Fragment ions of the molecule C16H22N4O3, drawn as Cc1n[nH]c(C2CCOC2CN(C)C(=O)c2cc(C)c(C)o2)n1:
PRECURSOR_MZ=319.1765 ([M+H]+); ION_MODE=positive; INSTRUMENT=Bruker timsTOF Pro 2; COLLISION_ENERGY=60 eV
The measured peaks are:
MZ=95.062 ab=4 / MZ=96.057 ab=4 / MZ=121.064 ab=5 / MZ=122.072 ab=6 / MZ=123.045 ab=100 / MZ=124.088 ab=10 / MZ=136.088 ab=10 / MZ=166.099 ab=5
Collision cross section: 179.2
